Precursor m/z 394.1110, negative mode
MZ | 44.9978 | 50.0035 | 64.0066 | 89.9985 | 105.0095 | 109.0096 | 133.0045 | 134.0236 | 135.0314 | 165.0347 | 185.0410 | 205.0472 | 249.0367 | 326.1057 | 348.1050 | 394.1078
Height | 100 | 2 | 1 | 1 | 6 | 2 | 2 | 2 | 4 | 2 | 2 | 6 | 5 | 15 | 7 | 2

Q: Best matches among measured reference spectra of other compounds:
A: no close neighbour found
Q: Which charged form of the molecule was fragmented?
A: [M+HCOO]-
Q: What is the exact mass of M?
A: 349.1126
Q: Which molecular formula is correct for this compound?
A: C18H17F2NO4
Q: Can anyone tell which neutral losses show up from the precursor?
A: CH2O2 (formic acid from the adduct) to 348.1050
Q: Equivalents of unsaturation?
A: 10
Q: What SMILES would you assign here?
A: C1(CO)CC(O)CN1C(=O)c1cc(F)c(Oc2ccccc2)c(F)c1
Q: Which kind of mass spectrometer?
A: Orbitrap ID-X, MSn scans merged into one pseudo-MS2
Q: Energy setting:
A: stepped or merged NCE 15/20/40/60
